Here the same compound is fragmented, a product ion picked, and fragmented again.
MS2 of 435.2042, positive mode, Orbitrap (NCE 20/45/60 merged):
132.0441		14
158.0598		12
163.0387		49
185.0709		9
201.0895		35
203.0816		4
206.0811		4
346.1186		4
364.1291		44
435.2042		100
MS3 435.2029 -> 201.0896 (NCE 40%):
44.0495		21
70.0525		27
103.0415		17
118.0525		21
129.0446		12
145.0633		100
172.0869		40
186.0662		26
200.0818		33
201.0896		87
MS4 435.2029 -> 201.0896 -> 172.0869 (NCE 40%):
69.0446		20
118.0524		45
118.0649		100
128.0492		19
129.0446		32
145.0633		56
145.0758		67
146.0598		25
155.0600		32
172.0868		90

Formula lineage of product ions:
C24H27N4O4+ -(C13H16NO3)-> C11H11N3O+ -(CHO)-> C10H10N3+
ADDUCT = [M+H]+
FORMULA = C24H26N4O4
SMILES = COC(=O)c1ccc(C(=O)NCc2nn(CCN3CCCC3)c(=O)c3ccccc23)cc1
